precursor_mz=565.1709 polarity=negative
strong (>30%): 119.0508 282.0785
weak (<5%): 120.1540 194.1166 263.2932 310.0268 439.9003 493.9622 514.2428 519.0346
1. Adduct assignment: [2M-H]-
2. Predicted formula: C13H17NO4S
3. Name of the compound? N-[2-(2-hydroxyphenyl)ethyl]-1,1-dioxo-1lambda6-thiolane-3-carboxamide
4. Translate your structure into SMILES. C1C(C(=O)NCCc2ccccc2O)CCS1(=O)=O
5. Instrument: Bruker timsTOF Pro 2
6. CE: 60 eV
7. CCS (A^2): 229.7
